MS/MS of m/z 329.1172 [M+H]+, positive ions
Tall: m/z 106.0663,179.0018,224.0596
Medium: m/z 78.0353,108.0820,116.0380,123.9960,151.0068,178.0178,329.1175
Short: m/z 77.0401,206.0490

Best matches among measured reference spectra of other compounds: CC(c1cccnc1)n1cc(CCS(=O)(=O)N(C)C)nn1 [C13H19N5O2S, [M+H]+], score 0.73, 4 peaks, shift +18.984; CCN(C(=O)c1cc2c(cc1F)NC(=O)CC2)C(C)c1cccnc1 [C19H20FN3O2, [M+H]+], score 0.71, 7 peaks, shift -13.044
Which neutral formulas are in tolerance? C17H17ClN4O (+2.5 ppm), C12H22FO7P (+3.7 ppm), C11H19ClF2N4O3 (-4.4 ppm), C10H14ClFN10 (+7.2 ppm), C18H20N2S2 (+9.5 ppm); 67 CHNOPSFCl formulas within 10 ppm
Determine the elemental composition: C17H17ClN4O
Major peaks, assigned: 224.0596 C10H11ClN3O+; 179.0018 C8H4ClN2O+; 106.0663 C7H8N+
Title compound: 5-chloro-N-ethyl-N-[1-(pyridin-3-yl)ethyl]pyrazolo[1,5-a]pyridine-2-carboxamide
Structure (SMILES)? CCN(C(=O)c1cc2cc(Cl)ccn2n1)C(C)c1cccnc1
Instrument: Bruker timsTOF Pro 2
Energy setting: stepped 20/40/60 eV
CCS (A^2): 183.2
